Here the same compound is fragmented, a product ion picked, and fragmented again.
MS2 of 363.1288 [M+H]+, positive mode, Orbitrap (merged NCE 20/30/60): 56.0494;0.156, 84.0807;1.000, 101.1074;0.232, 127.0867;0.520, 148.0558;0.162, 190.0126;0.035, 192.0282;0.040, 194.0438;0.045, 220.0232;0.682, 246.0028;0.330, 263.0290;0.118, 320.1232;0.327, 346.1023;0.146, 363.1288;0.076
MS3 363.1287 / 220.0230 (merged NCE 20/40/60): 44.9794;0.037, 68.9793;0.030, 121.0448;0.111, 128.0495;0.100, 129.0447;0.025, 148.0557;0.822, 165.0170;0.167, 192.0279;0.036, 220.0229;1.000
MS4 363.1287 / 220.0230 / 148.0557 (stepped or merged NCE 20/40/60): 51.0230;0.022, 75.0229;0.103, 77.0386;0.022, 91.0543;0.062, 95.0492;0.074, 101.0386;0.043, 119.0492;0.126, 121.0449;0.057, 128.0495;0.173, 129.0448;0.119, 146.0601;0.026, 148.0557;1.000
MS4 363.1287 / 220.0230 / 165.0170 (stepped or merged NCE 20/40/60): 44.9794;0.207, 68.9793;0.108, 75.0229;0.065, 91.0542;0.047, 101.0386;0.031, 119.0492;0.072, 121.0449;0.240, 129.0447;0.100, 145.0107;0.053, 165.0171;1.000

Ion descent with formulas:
C17H20FN4O2S+, minus C6H13N3O gives C11H7FNOS+, minus C2HNO gives C9H6FS+
Proposed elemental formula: C17H19FN4O2S
Annotation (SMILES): NC(=O)Nc1cc(-c2cccc(F)c2)sc1C(=O)NC1CCCNC1
